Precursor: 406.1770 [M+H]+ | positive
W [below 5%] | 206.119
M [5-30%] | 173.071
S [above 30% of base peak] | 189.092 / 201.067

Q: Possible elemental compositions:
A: C15H25ClFN7O3 (+1.4 ppm), C23H23N3O4 (+2.1 ppm), C14H30Cl2FN5O3 (-3.1 ppm); 120 CHNOPSFCl formulas within 10 ppm
Q: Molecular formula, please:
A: C23H23N3O4
Q: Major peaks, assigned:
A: 201.067 C11H9N2O2+, 189.092 C12H13O2+, 173.071 C10H9N2O+
Q: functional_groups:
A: amide, benzene ring, pyrrolidine, pyrimidine
Q: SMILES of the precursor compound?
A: O=C(CCc1nc2ccccc2c(=O)[nH]1)N1CCCC1c1ccc2c(c1)OCCO2
Q: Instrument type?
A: Bruker timsTOF Pro 2
Q: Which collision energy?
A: 40 eV
Q: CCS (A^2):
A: 200.6
